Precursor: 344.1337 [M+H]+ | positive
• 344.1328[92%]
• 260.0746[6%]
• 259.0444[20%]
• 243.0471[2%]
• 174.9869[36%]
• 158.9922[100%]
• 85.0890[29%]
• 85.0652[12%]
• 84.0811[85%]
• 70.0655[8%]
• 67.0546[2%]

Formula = C16H22FNO4S
Fragments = 174.9869 C6H4FO3S+; 158.9922 C6H4FO2S+; 84.0811 C5H10N+
Smiles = CCN(C1CC1)S(=O)(=O)c1ccc(OC2CCOCC2)c(F)c1
Instrument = Bruker timsTOF Pro 2
Collision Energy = 20 eV
